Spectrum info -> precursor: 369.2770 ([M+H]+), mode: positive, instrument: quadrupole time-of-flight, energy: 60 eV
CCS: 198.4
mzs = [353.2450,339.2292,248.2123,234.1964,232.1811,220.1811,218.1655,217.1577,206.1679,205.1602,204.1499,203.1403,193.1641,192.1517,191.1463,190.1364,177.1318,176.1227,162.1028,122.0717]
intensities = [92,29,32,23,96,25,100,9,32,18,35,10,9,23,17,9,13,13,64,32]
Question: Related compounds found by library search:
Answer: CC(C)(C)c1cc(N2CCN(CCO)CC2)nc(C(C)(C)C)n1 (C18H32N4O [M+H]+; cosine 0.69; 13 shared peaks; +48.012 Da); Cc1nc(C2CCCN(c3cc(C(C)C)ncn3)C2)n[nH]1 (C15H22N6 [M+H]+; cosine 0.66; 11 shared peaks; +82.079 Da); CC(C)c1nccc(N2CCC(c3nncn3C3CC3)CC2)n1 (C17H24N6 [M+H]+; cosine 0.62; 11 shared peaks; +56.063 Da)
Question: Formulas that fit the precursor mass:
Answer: C23H35F3 (+1.7 ppm), C21H32N6 (+2.4 ppm), C18H38F2N2OS (+6.6 ppm), C15H37ClN6O2 (+8.3 ppm); 20 CHNOPSFCl formulas within 10 ppm
Question: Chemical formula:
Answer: C21H32N6
Question: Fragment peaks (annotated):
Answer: 353.2450 C20H29N6+; 232.1811 C14H22N3+; 218.1655 C13H20N3+; 204.1499 C12H18N3+; 162.1028 C9H12N3+
Question: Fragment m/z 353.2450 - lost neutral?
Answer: CH4
Question: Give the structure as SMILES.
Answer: c1cncc(N2CCN(c3cc(C(C)(C)C)nc(C(C)(C)C)n3)CC2C)n1
